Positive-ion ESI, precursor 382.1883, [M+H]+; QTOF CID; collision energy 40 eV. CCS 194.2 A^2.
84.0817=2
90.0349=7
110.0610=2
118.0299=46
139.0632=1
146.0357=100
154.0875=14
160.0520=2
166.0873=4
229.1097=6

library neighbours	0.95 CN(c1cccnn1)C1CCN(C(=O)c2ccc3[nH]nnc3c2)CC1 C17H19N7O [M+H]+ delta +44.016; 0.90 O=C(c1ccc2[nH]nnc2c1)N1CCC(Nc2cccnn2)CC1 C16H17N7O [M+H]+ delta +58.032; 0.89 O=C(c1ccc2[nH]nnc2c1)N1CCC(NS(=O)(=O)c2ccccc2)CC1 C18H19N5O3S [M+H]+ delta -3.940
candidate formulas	C20H23N5O3 (+2.5 ppm), C20H31NO2S2 (+3.7 ppm), C14H27F4NO6 (+9.4 ppm), C20H28FNO3S (+9.5 ppm); 58 CHNOPSFCl formulas within 10 ppm
formula	C20H23N5O3
precursor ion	C20H24N5O3+
fragments	229.1097 C12H13N4O+, 154.0875 C8H12NO2+, 146.0357 C7H4N3O+, 118.0299 C7H4NO+, 90.0349 C6H4N+
smiles	COc1cc(NC2CCN(C(=O)c3ccc4[nH]nnc4c3)CC2)cc(OC)c1
